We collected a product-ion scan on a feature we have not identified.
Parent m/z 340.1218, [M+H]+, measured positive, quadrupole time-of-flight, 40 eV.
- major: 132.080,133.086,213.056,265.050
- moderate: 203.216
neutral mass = 339.1140
precursor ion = C16H22NO5S+
fragments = 132.080 C9H10N+
formula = C16H21NO5S
rdbe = 7
groups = carboxylic acid, amide, benzene ring
smiles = CC(C)CS(=O)(=O)CC(=O)N1CCc2ccccc2C1C(=O)O
name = 2-[2-(2-methylpropanesulfonyl)acetyl]-1,2,3,4-tetrahydroisoquinoline-1-carboxylic acid
